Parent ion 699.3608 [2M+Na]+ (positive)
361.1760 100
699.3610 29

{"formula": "C18H22N6O", "instrument": "Bruker timsTOF Pro 2", "collision_energy": "20 eV", "ccs": "251.2"}
